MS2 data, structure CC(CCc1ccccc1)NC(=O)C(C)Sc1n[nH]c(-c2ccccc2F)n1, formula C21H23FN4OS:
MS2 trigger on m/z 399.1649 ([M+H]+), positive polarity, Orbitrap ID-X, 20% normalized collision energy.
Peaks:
abundant (30-100%): 150.128 222.050 250.044 399.164
less abundant (5-30%): 91.054 133.101 249.060
low abundance (0-5%): 267.071
